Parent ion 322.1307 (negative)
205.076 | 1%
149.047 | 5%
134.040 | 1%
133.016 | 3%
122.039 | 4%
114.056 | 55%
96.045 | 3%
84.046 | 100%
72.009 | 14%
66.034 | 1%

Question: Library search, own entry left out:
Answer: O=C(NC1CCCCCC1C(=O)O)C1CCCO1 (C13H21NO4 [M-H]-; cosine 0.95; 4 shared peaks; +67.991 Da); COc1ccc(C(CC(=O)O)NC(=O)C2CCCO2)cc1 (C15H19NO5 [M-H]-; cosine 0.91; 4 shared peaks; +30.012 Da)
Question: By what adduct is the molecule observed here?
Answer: [M-H]-
Question: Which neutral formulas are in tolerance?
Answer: C14H21ClF3N3 (+1.1 ppm), C9H21N7O4S (+1.2 ppm), C16H21NO6 (+3.4 ppm), C9H22ClN9S (-8.6 ppm); 33 CHNOPSFCl formulas within 10 ppm
Question: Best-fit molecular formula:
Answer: C16H21NO6
Question: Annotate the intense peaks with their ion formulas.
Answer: 114.056 C5H8NO2-, 84.046 C4H6NO-, 72.009 C2H2NO2-
Question: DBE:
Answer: 7
Question: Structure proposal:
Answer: OC(=O)CC(NC(=O)C1CCCO1)c1ccc(OC)c(OC)c1
Question: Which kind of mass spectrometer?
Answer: Bruker timsTOF Pro 2
Question: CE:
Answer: 60 eV
Question: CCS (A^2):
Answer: 179.5
